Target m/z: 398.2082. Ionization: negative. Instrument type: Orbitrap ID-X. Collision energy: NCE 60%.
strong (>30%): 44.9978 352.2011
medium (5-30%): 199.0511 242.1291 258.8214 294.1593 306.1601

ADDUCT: [M+HCOO]-
FORMULA: C21H27N3O2
FRAGMENTS: 306.1601 C19H20N3O-, 242.1291 C14H16N3O-
CLASS: Quinolines and derivatives / Aminoquinolines and derivatives
SMILES: Cc1cc(N2CCOCC2)nc2ccc(NC(=O)C3CCCCC3)cc12
